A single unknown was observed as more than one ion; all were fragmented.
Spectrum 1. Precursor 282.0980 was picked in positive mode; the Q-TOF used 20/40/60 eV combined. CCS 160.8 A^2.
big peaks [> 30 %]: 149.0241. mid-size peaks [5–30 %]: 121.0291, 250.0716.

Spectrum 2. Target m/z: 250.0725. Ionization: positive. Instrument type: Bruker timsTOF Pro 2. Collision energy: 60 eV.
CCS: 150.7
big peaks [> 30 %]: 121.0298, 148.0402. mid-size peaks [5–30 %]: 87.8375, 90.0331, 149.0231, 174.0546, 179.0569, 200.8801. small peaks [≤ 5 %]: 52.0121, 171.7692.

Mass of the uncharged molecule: 281.0907 from 282.0980 as [M+H]+; 281.0914 from 250.0725 as [M+H-CH3OH]+.
1. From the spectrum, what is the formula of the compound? C13H15NO6
2. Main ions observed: from the [M+H-CH3OH]+ precursor, 174.0546 C10H8NO2+, 149.0231 C8H5O3+, 148.0402 C8H6NO2+, 121.0298 C7H5O2+, 90.0331 C6H4N+
3. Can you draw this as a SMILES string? COCCC(NC(=O)c1ccc2c(c1)OCO2)C(=O)O
